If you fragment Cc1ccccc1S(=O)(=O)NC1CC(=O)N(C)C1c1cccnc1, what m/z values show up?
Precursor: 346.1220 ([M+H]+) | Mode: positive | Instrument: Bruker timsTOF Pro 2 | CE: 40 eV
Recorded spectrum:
strong (>30%): 91.055 [C7H7+] 175.088 [C10H11N2O+] 190.098 [C10H12N3O+]
medium (5-30%): 117.058 [C8H7N+] 118.066 [C8H8N+] 119.061 [C7H7N2+] 121.077 [C7H9N2+] 131.061 [C8H7N2+] 132.068 [C8H8N2+] 133.077 [C8H9N2+] 147.093 [C9H11N2+] 160.063 [C9H8N2O+] 161.072 [C9H9N2O+]
weak (<5%): 80.050 [C5H6N+] 93.058 [C6H7N+] 94.065 [C6H8N+] 134.084 [C8H10N2+] 155.017 [C7H7O2S+] 159.056 [C9H7N2O+] 346.122 [C17H20N3O3S+]
CCS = 181.3
